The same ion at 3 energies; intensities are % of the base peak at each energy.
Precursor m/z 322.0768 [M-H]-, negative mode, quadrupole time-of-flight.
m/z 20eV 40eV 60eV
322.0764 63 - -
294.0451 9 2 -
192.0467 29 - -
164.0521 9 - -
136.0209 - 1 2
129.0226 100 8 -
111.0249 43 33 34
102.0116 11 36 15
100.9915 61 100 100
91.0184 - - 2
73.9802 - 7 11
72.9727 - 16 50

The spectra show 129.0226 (C5H6ClN2-) as the strongest signal at low energy, with 100.9915 (C3H2ClN2-) taking its place at high energy.
Annotated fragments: 192.0467 C10H7FNO2-; 129.0226 C5H6ClN2-; 111.0249 C6H4FO-; 100.9915 C3H2ClN2-
Formula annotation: C15H15ClFN3O2
Write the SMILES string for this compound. CCn1ncc(Cl)c1C(=O)NC1CCOc2ccc(F)cc21
Proper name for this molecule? 4-chloro-1-ethyl-N-(6-fluoro-3,4-dihydro-2H-1-benzopyran-4-yl)-1H-pyrazole-5-carboxamide
